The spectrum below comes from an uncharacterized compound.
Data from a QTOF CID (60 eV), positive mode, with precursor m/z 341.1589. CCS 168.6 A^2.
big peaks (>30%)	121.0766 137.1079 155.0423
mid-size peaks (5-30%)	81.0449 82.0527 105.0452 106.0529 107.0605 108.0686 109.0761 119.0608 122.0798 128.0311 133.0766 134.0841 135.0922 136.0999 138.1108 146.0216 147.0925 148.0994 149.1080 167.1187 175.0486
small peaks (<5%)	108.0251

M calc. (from [M+H]+): 341.1589 - 1.0073 = 340.1516 Da
We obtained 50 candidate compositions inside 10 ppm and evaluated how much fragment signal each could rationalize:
C11H17FN10O2 -1.1 ppm, 100%
C16H19F3N4O +1.6 ppm, 100%
C14H16N10O +2.3 ppm, 99%
C12H21N8O2P -2.6 ppm, 99%
Tie-break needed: C16H19F3N4O = C11H17FN10O2 on fragment coverage. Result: C16H19F3N4O (+1.6 ppm, RDBE 8).
Key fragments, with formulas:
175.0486 C7H6F3N2+, loss of C9H14N2O
167.1187 C9H15N2O+, loss of C7H5F3N2
137.1079 C8H13N2+, loss of C8H7F3N2O
136.0999 C8H12N2+, loss of C8H8F3N2O
128.0311 C6H4F2N+, loss of C10H16FN3O
109.0761 C6H9N2+, loss of C10H11F3N2O
82.0527 C4H6N2+, loss of C12H14F3N2O
Explained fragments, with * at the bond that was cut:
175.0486 *CNc1cccc(C(F)(F)F)n1
167.1187 *C1CCOC1c1nccn1CC
109.0761 *C(*)c1nccn1CC
82.0527 *Cn1ccnc1*
The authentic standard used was N-{[(2R,3S)-2-(1-ethyl-1H-imidazol-2-yl)oxolan-3-yl]methyl}-6-(trifluoromethyl)pyridin-2-amine, C16H19F3N4O, SMILES FC(F)(F)c1cccc(NCC2CCOC2c2nccn2CC)n1.
